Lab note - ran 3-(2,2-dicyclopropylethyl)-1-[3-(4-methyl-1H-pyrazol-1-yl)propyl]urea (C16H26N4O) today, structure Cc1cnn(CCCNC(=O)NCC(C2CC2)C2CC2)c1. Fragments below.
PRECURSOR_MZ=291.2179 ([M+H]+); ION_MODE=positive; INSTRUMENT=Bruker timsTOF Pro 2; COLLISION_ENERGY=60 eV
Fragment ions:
data <- data.frame(mz = c(67.054, 68.050, 79.054, 81.057, 83.061, 95.061, 123.092),
  intensity = c(3, 3, 3, 2, 16, 100, 62),
  assignment = c("C5H7+", "C4H6N+", "C6H7+", "C5H7N+", "C4H7N2+", "C5H7N2+", "C7H11N2+"))
